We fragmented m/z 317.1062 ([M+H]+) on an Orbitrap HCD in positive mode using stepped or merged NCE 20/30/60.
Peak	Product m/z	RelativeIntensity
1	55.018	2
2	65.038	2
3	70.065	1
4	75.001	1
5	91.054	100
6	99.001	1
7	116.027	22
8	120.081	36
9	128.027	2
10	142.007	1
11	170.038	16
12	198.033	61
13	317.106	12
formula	C15H16N4O2S
smiles	c1cccc(CN2CC(C(=O)Nc3nnc(C)s3)CC2=O)c1
